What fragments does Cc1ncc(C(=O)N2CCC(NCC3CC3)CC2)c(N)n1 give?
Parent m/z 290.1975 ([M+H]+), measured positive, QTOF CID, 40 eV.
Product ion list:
68.0138 36
84.0817 173
95.0249 513
97.0405 106
108.0562 36
136.0517 999
138.0672 586
153.0784 29
155.1555 38
162.0673 33
165.0784 604
190.0985 44
207.1246 40
219.1255 210
236.1520 46
290.1998 86
